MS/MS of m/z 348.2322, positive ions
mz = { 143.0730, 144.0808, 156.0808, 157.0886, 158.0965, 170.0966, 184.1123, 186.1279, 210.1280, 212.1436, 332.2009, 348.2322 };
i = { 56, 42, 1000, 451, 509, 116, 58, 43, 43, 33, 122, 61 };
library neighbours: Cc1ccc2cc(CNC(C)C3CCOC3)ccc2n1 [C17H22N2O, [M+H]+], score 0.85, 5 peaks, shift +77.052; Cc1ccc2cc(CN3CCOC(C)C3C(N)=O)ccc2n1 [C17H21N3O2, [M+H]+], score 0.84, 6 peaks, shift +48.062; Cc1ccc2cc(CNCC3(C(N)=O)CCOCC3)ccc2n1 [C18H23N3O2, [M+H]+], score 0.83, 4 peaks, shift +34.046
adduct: [M+H]+
formula: C24H29NO
smiles: CC12CCC(=O)C=C1CCC1C2CCC2(C)C(c3cccnc3)=CCC12
instrument: Orbitrap ID-X
collision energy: 75% (normalized)
